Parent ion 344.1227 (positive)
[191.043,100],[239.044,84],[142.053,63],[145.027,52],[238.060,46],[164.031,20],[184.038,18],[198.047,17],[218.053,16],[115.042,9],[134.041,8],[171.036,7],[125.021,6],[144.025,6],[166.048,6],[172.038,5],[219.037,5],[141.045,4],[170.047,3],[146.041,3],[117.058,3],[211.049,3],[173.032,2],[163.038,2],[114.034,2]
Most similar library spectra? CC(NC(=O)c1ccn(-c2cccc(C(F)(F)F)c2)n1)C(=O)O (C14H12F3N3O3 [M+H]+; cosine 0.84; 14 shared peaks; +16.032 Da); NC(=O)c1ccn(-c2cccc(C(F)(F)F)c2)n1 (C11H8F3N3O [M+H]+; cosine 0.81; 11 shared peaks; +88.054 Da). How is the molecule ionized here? [M+H]+. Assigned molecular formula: C15H16F3N3O3. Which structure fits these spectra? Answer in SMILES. c1c(-n2ccc(C(=O)NC(CO)COC)n2)cccc1C(F)(F)F. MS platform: Bruker timsTOF Pro 2. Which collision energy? 60 eV. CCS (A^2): 177.8.
